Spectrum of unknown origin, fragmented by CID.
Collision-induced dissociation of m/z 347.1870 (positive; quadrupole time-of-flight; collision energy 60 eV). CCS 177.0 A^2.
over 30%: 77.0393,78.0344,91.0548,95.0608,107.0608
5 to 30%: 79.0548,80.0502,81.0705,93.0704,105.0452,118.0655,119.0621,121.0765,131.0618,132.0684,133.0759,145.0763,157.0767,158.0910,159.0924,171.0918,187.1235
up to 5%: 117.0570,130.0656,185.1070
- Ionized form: [M+H]+
- Looking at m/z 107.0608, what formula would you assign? C6H7N2+
- m/z 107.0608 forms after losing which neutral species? C15H16N2O
- Indicative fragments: 91.0548 = benzyl/tropylium; 77.0393 = phenyl
- Give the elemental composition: C21H22N4O
- functional_groups: aniline nitrogen, benzene ring, pyridine, pyrrolidine
- What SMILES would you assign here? c1ccc(Cc2noc(C34CCCC3CN(c3ccccn3)C4)n2)cc1
